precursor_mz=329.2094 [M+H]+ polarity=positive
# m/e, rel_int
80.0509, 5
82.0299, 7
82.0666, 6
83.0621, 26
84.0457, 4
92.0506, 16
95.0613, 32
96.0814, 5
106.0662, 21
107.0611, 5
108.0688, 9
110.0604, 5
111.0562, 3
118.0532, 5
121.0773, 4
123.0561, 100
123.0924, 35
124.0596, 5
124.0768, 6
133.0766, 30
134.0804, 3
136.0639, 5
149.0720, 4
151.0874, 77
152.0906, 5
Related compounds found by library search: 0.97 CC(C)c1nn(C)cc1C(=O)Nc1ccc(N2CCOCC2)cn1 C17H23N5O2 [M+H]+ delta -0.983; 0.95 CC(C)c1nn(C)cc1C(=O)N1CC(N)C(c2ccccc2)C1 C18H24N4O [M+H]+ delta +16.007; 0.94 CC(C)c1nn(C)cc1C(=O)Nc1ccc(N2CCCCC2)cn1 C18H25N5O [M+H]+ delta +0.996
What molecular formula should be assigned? C17H24N6O
Interpreted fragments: 151.0874 C8H11N2O+; 133.0766 C8H9N2+; 123.0924 C7H11N2+; 106.0662 C7H8N+; 83.0621 C4H7N2+
Give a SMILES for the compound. O=C(c1cn(C)nc1C(C)C)N1CCCC(c2ccnc(N)n2)C1
Q: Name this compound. 4-{1-[1-methyl-3-(propan-2-yl)-1H-pyrazole-4-carbonyl]piperidin-3-yl}pyrimidin-2-amine
Instrument: Bruker timsTOF Pro 2
Which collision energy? 60 eV
Collision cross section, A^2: 178.0
